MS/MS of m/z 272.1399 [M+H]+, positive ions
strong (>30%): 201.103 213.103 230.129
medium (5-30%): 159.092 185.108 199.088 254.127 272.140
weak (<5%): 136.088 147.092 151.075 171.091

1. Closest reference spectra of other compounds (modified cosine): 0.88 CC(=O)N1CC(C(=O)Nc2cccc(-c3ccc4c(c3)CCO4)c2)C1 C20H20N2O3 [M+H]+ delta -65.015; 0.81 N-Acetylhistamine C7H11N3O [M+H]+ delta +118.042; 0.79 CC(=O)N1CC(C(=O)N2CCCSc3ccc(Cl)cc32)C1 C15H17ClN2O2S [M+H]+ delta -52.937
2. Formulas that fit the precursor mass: C15H17N3O2 (+2.0 ppm), C10H17F4N3O (+6.8 ppm), C7H22ClN7S (-7.3 ppm), C8H14FN9O (+7.7 ppm), C10H23FNO4P (-8.3 ppm); 18 CHNOPSFCl formulas within 10 ppm
3. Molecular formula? C15H17N3O2
4. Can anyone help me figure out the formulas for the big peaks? 254.127 C15H16N3O+, 230.129 C13H16N3O+, 213.103 C13H13N2O+, 201.103 C12H13N2O+, 199.088 C12H11N2O+, 185.108 C12H13N2+, 171.091 C11H11N2+, 159.092 C10H11N2+
5. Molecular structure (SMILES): CC(=O)N1CC(C(=O)Nc2ccc3[nH]c(C)cc3c2)C1
6. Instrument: Bruker timsTOF Pro 2
7. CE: 20 eV
8. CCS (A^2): 162.1
